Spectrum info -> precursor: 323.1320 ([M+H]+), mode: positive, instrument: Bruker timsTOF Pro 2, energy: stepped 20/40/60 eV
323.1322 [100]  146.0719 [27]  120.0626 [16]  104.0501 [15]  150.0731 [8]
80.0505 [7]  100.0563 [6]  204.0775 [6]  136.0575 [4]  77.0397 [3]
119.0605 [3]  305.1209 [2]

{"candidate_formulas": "C15H16F2N4O2 (+1.8 ppm), C17H22O4S (+2.6 ppm), C12H23ClN4O2S (+5.3 ppm), C12H20F2N4O2S (-8.6 ppm); 50 CHNOPSFCl formulas within 10 ppm", "formula": "C15H16F2N4O2", "fragments": "150.0731 C6H10F2NO+, 136.0575 C5H8F2NO+, 120.0626 C5H8F2N+, 104.0501 C4H7FNO+, 100.0563 C5H7FN+", "groups": "amide, alcohol, benzene ring, pyrrolidine", "smiles": "O=C(Cn1cnc(-c2ccccc2)n1)N1CC(F)(F)CC1CO"}
